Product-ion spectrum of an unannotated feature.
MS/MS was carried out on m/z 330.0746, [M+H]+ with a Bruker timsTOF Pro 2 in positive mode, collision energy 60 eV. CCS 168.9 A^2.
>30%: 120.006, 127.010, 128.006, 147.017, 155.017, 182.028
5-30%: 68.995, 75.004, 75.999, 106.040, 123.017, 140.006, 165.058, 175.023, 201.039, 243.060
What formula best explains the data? C11H10F3N7S. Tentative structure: CCn1c(C)nnc1Sc1cc(C(F)(F)F)nc2ncnn12. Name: 4-ethyl-3-methyl-5-{[5-(trifluoromethyl)-[1,2,4]triazolo[1,5-a]pyrimidin-7-yl]sulfanyl}-4H-1,2,4-triazole.
